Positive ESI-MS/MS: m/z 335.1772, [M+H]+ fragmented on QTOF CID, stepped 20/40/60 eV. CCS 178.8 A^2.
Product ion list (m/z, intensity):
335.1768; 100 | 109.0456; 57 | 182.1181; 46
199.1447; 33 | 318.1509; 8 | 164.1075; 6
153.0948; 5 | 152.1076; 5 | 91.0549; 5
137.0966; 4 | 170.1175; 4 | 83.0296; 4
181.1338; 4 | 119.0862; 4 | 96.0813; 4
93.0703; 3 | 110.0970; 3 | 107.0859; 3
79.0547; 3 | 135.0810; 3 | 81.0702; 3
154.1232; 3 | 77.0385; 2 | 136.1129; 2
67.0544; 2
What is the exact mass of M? 334.1693. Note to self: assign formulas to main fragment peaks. 318.1509 C18H21FNO3+, 199.1447 C10H19N2O2+, 182.1181 C10H16NO2+, 164.1075 C10H14NO+, 109.0456 C7H6F+. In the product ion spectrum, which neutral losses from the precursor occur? H3N (ammonia) to 318.1509. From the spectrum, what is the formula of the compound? C18H23FN2O3. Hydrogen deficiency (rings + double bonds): 8. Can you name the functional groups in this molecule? amide, benzene ring, piperidine, aryl fluoride. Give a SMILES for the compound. NC(=O)C1CCOC1C1CCN(C(=O)Cc2ccc(F)cc2)CC1.
